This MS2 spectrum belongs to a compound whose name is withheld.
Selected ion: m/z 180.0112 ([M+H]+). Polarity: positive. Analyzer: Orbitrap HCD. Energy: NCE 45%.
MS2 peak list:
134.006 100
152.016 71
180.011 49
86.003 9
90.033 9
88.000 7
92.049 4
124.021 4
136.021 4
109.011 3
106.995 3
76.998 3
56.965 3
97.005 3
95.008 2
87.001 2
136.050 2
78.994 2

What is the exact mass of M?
179.0041
So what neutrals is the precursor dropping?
CO (carbon monoxide) to 152.016; CO2 (carbon dioxide) to 136.021; CH2O2 (formic acid (or H2O + CO)) to 134.006
Which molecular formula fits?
C8H5NO2S
Suggested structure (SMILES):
O=C(O)c1nc2ccccc2s1
Name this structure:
Benzothiazole-2-carboxylic acid
